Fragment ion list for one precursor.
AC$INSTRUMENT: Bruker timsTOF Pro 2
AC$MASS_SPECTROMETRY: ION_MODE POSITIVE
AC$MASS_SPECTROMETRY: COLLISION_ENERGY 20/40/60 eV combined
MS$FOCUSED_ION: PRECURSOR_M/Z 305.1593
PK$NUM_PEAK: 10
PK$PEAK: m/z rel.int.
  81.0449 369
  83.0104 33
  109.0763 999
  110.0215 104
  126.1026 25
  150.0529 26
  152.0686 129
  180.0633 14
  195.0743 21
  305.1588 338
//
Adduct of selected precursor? [M+H]+
What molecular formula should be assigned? C13H19F3N4O
Best-matching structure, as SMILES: CCn1ccc(CNC(=O)C2CCN(CC(F)(F)F)C2)n1
